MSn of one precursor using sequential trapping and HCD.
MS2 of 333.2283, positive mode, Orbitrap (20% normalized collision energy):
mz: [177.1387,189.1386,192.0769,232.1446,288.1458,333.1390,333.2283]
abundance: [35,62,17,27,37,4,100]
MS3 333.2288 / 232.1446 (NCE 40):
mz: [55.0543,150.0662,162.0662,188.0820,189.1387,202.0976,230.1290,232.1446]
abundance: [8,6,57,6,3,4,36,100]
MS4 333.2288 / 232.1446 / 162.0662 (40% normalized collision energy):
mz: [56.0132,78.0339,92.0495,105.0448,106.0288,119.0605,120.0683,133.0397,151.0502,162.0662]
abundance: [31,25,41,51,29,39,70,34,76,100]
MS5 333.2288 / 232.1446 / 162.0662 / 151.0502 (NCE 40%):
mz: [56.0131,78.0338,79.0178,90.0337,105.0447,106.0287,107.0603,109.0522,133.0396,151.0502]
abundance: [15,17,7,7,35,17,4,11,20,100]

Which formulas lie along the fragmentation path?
C18H29N4O2+, minus C5H11NO gives C13H18N3O+, minus C5H10 gives C8H8N3O+
{"adduct": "[M+H]+", "formula": "C18H28N4O2", "smiles": "CC1CCN(c2ccc(CNC(=O)N3CCC(O)CC3)cn2)CC1"}
